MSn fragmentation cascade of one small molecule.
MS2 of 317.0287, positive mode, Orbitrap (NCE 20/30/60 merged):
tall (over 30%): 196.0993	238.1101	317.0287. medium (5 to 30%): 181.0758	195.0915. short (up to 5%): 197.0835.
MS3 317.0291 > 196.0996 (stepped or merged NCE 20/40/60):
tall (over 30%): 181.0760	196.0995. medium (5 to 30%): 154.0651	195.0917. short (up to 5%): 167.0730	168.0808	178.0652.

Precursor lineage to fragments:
C15H14BrN2O+ -(C2H2BrO)-> C13H12N2+
Question: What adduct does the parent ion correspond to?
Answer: [M+H]+
Question: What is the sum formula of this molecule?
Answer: C15H13BrN2O
Question: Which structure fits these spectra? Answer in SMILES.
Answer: CC(=O)Nc1ccc2c(c1)c1cc(Br)ccc1n2C
Question: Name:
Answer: N-(6-bromo-9-methyl-9H-carbazol-3-yl)acetamide
